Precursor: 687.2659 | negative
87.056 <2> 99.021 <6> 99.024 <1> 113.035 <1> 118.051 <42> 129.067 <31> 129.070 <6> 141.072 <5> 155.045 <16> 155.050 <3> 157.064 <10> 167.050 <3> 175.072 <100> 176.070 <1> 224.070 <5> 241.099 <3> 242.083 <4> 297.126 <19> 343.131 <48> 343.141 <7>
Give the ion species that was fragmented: [2M-H]-. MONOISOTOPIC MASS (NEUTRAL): 344.1372. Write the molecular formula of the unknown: C18H20N2O5. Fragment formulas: 343.131 C18H19N2O5-; 297.126 C17H17N2O3-; 175.072 C6H11N2O4-; 155.045 C6H7N2O3-; 129.070 C10H9-; 129.067 C5H9N2O2-; 118.051 C4H8NO3-; 99.021 C3H3N2O2-. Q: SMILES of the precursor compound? c1(CC(=O)NCC(=O)NCC(C)(O)C(=O)O)cccc2ccccc12. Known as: 2-hydroxy-2-methyl-3-{2-[2-(naphthalen-1-yl)acetamido]acetamido}propanoic acid. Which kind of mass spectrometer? Bruker timsTOF Pro 2. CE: 60 eV. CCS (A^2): 252.1.
